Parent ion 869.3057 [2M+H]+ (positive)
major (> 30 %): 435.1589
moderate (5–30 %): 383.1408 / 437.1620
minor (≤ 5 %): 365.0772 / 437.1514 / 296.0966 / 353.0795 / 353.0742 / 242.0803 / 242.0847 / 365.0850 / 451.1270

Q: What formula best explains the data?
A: C21H26N2O6S
Q: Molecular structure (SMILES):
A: COc1cc(O)cc(NC(=O)c2ccc(OC)c(S(=O)(=O)N3CCCCC3C)c2)c1
Q: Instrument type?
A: Bruker timsTOF Pro 2
Q: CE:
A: stepped 20/40/60 eV
Q: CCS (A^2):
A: 286.6
